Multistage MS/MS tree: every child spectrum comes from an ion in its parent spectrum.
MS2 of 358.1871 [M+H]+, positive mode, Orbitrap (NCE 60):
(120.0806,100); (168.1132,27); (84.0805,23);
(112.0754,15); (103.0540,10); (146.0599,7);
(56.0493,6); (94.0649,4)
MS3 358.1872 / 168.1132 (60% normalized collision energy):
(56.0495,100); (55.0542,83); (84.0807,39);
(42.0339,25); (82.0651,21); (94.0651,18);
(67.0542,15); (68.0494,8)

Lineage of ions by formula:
C18H24N5O3+, minus C10H10N2O2 gives C8H14N3O+
1. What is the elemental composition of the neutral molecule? C18H23N5O3
2. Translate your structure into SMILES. Cc1noc(C2CCN(C(=O)C(Cc3ccccc3)NC(N)=O)CC2)n1
